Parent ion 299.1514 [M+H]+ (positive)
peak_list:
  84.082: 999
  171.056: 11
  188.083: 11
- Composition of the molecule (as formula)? C16H18N4O2
- Can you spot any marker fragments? 84.082 = tetrahydropyridinium (piperidine type)
- Please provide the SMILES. O=C(Nc1ccc(Oc2cnccn2)cc1)C1CCCCN1
- MS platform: Bruker timsTOF Pro 2
- Energy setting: 40 eV
- CCS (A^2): 182.9
